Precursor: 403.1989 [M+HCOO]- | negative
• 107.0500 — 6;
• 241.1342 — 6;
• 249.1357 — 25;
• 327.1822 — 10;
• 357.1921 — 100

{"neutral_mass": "358.2005", "formula": "C19H26N4O3", "neutral_losses": "CH2O2 (formic acid from the adduct) to 357.1921", "smiles": "Cn1nc(CC2CCCCC2NC(=O)c2cccc(CO)c2)n(C)c1=O", "instrument": "Bruker timsTOF Pro 2", "collision_energy": "40 eV", "ccs": "198.9"}
